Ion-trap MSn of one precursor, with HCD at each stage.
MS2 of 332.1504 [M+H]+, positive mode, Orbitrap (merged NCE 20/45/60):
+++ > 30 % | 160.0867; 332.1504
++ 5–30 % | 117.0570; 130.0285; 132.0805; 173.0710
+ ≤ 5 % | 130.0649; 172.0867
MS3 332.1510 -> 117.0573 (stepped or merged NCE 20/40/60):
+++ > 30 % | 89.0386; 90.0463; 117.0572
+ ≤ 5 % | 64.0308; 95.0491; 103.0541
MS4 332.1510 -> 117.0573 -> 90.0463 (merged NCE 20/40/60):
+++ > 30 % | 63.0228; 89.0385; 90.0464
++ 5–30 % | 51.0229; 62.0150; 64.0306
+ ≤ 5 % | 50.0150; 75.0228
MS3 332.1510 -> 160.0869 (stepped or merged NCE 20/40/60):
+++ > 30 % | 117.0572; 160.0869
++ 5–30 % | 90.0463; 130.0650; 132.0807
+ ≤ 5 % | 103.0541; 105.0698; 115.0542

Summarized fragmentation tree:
C19H18N5O+ -(C11H11N4O)-> C8H7N+ -(CHN)-> C7H6+
C19H18N5O+ -(C10H8N2O)-> C9H10N3+
Chemical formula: C19H17N5O. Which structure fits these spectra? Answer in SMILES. c1ccc(C#N)cc1C(=O)NCCn1nc(-c2ccncc2)cc1C.
